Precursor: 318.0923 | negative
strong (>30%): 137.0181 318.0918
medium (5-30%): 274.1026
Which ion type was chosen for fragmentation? [M-H]-. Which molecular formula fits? C15H17N3O3S. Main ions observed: 274.1026 C14H16N3OS-; 137.0181 C6H5N2S-. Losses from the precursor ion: CO2 (carbon dioxide) to 274.1026. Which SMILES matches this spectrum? s1c(C(=O)N2CC(C(=O)O)C(C3CC3)C2)cn2cc(C)nc12. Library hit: rac-(3R,4R)-4-cyclopropyl-1-{6-methylimidazo[2,1-b][1,3]thiazole-2-carbonyl}pyrrolidine-3-carboxylic acid. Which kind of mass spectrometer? Bruker timsTOF Pro 2. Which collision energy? 20 eV. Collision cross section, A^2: 179.0.
